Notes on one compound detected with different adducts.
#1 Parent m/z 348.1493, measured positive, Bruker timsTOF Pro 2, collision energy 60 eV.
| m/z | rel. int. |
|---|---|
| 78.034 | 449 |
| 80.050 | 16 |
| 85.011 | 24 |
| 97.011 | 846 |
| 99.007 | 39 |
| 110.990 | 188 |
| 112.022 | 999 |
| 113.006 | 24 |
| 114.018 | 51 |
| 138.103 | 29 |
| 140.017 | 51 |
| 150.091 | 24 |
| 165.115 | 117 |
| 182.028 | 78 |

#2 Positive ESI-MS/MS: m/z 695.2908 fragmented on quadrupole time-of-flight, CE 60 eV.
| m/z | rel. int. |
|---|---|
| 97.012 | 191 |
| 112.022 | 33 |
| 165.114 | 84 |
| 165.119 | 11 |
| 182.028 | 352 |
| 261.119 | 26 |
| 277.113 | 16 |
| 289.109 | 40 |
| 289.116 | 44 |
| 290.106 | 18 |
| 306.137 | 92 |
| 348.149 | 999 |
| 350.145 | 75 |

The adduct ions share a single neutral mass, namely 347.1420 from 348.1493 as [M+H]+; 347.1418 from 695.2908 as [2M+H]+.
FORMULA: C16H21N5O2S
FRAGMENTS: from the [2M+H]+ precursor, 348.149 C16H22N5O2S+; 165.114 C8H13N4+; 112.022 C5H6NS+; 97.012 C5H5S+
SMILES: CC(=O)NCc1ccc(C(=O)N2CCn3c(nnc3C(C)C)C2)s1
NAME: N-({5-[3-(propan-2-yl)-5H,6H,7H,8H-[1,2,4]triazolo[4,3-a]pyrazine-7-carbonyl]thiophen-2-yl}methyl)acetamide
